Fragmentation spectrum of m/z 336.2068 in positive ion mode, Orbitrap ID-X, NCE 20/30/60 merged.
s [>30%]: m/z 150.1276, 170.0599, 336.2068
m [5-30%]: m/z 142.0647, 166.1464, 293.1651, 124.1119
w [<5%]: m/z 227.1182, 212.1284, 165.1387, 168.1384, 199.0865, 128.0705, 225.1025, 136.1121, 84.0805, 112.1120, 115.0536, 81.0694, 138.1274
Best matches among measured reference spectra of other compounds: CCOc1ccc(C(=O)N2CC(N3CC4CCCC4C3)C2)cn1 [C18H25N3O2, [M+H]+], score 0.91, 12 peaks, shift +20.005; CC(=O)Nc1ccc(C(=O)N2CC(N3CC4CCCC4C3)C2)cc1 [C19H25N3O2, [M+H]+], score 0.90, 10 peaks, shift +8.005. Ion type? [M+H]+. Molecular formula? C21H25N3O. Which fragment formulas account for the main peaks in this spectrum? 293.1651 C19H21N2O+; 170.0599 C11H8NO+; 166.1464 C10H18N2+; 150.1276 C10H16N+; 142.0647 C10H8N+. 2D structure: Cc1ccnc2ccc(C(=O)N3CC(N4CC5CCCC5C4)C3)cc12.
